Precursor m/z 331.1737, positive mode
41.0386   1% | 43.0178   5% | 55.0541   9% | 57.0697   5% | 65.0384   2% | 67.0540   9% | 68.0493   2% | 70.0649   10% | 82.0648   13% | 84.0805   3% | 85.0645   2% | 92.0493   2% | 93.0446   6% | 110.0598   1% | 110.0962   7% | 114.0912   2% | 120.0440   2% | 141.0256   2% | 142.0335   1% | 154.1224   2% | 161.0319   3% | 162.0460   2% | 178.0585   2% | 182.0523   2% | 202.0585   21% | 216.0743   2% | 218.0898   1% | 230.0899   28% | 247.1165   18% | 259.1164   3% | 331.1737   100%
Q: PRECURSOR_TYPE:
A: [M+H]+
Q: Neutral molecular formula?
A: C15H21F3N4O
Q: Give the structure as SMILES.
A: Cc1nc(NC2CCN(C3CCOCC3)C2)cc(C(F)(F)F)n1
Q: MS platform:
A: Orbitrap ID-X, MSn scans merged into one pseudo-MS2
Q: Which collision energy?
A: stepped or merged NCE 20/40/45/60
